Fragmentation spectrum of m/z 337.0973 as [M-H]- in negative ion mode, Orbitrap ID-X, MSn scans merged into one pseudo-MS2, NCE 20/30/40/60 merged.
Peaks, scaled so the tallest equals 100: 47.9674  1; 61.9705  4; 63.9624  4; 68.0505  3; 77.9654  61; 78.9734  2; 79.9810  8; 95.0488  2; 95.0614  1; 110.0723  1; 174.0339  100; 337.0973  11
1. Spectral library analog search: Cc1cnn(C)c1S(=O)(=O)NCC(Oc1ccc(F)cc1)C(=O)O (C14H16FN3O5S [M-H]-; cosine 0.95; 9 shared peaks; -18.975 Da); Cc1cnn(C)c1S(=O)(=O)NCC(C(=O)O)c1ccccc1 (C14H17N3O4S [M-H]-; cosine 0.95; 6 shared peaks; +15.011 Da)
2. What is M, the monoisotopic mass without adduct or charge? 338.1049
3. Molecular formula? C14H18N4O4S
4. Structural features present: carboxylic acid, sulfonamide, pyridine, pyrazole
5. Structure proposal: n1ccccc1CC(CNS(=O)(=O)c1c(C)cnn1C)C(=O)O
